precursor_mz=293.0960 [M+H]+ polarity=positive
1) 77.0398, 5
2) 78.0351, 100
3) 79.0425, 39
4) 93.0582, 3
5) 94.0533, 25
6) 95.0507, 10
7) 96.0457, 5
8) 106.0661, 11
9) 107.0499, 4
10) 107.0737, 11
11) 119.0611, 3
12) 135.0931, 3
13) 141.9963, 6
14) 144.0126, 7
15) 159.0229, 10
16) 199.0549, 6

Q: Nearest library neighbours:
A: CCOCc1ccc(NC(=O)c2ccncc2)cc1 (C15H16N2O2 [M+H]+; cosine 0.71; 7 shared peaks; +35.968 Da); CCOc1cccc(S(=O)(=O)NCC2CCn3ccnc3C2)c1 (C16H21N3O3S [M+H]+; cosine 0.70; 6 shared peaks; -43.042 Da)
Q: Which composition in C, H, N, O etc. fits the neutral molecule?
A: C14H16N2O3S
Q: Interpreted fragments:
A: 199.0549 C8H11N2O2S+; 144.0126 C5H6NO2S+; 141.9963 C5H4NO2S+; 107.0737 C7H9N+; 106.0661 C7H8N+; 95.0507 C6H7O+; 79.0425 C5H5N+; 78.0351 C5H4N+
Q: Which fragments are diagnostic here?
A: 77.0398 = phenyl
Q: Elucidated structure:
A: CC(CNS(=O)(=O)c1cccnc1)Oc1ccccc1
Q: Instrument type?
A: Bruker timsTOF Pro 2
Q: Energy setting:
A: 40 eV
Q: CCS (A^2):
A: 160.6
